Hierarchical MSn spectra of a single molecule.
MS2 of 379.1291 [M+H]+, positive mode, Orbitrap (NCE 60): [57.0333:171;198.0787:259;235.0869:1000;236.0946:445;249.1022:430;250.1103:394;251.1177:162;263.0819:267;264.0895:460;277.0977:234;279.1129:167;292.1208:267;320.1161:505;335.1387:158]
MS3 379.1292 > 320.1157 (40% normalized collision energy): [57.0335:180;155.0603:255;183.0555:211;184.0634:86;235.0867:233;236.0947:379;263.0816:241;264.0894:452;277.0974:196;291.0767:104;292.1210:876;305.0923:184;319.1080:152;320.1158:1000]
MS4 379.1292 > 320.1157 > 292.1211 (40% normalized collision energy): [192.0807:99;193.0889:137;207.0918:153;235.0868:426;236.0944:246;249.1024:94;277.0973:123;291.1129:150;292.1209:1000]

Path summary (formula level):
C21H19N2O5+ -(C2H3O2)-> C19H16N2O3+ -(CO)-> C18H16N2O2+
1. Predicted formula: C21H18N2O5
2. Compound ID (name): 9-Methoxycamptothecin
3. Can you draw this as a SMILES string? CCC1(O)C(=O)OCc2c1cc1n(c2=O)Cc2cc3c(OC)cccc3nc2-1
4. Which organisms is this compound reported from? Nothapodytes nimmoniana, Ophiorrhiza pumila, Mappia foetida, Ophiorrhiza liukiuensis and others
